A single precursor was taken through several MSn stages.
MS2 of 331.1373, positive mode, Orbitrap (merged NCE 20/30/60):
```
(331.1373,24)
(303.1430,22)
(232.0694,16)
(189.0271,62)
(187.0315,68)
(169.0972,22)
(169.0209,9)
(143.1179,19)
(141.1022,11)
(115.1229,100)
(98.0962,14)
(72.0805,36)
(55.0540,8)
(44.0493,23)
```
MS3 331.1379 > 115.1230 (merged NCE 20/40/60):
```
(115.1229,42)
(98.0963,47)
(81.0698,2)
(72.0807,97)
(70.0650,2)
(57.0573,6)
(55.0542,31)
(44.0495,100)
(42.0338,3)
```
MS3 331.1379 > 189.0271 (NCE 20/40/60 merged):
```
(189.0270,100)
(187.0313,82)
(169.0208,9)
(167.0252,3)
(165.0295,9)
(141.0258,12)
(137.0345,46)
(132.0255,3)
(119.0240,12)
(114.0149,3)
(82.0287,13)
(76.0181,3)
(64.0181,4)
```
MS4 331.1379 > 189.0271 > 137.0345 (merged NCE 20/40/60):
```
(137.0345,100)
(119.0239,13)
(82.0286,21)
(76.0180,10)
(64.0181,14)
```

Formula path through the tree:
C14H18F3N4O2+ -(C8H3F3N2O2)-> C6H15N2+
C14H18F3N4O2+ -(C7H14N2O)-> C7H4F3N2O+
So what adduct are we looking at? [M+H]+. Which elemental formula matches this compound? C14H17F3N4O2. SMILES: CC(C)C1C(=O)NCCN1C(=O)Nc1ccc(C(F)(F)F)nc1.
